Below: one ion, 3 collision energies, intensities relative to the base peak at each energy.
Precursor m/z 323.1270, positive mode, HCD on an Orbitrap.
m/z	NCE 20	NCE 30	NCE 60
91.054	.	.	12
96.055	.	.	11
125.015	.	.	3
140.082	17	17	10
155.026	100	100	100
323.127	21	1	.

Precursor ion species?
[M+H]+
Assigned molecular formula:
C15H19ClN4O2
Predicted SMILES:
COc1ccc(CNCc2nnc3n2CCOCC3)c(Cl)c1
